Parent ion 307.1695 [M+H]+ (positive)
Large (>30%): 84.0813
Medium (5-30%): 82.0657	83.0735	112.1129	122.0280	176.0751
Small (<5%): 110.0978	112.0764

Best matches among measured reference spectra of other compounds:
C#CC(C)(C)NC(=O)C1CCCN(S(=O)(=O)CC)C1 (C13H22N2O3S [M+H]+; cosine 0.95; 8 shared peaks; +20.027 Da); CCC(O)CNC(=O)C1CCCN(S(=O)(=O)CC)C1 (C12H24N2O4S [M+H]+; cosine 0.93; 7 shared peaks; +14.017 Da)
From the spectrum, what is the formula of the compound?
C13H26N2O4S
Can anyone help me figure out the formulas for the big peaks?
176.0751 C7H14NO2S+, 122.0280 C3H8NO2S+, 112.1129 C7H14N+, 84.0813 C5H10N+, 83.0735 C5H9N+, 82.0657 C5H8N+
Is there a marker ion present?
84.0813 = tetrahydropyridinium (piperidine type)
Substructures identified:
amide, alcohol, sulfonamide, piperidine
Suggested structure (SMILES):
CC(C)(CCO)NC(=O)C1CCCN(S(=O)(=O)CC)C1
Instrument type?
Bruker timsTOF Pro 2
Collision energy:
60 eV
Collision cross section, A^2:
166.6
